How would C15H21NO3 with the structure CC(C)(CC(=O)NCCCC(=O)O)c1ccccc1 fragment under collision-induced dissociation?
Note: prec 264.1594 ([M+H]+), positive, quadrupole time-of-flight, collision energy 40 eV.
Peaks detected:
large (>30%):
91.054	119.086
medium (5-30%):
86.060	87.044
small (<5%):
69.033	79.055	104.071
Collision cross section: 160.1
